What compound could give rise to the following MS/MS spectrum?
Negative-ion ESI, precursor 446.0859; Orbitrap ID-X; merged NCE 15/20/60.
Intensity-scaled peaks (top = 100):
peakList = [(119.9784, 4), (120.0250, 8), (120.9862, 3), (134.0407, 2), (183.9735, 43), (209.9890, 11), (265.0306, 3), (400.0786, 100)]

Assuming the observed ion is [M+HCOO]-, M is 446.0859 - 44.9982 = 401.0877 Da.
Accurate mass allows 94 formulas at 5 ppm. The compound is C19H17ClFN5S (-0.1 ppm, 13 rings plus double bonds).
Reading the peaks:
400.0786 C19H16ClFN5S-, loss of formic acid from the adduct (CH2O2)
183.9735 C6H3ClN3S-, loss of C14H15FN2O2
120.0250 C7H3FN-, loss of C13H15ClN4O2S
Fragments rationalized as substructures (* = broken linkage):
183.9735 *Nc1ncnc2sc(Cl)cc12
120.0250 *c1ccc(F)c(C#N)c1
Identified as N#Cc1cc(CN2CCC(Nc3ncnc4sc(Cl)cc34)CC2)ccc1F (molecular formula C19H17ClFN5S).
Which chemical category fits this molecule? Benzylpiperidines
